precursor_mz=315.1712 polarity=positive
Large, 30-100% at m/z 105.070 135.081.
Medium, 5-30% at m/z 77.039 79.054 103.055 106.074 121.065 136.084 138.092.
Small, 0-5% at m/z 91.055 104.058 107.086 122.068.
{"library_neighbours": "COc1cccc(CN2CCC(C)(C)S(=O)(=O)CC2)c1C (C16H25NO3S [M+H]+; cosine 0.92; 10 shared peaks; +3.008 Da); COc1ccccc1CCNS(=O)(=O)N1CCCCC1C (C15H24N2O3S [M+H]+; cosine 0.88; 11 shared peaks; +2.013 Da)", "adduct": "[M+H]+", "candidate_formulas": "C12H28Cl2N4O (-0.3 ppm), C15H29ClF2S (-2.3 ppm), C9H24FN6O3P (+2.5 ppm), C18H22N2O3 (+2.8 ppm), C12H27ClN2O5 (+9.8 ppm); 35 CHNOPSFCl formulas within 10 ppm", "formula": "C18H22N2O3", "precursor_ion": "C18H23N2O3+", "smiles": "COc1cc(C)ccc1CNC(=O)NC(CO)c1ccccc1", "instrument": "Bruker timsTOF Pro 2", "collision_energy": "20/40/60 eV combined", "ccs": "175.2"}
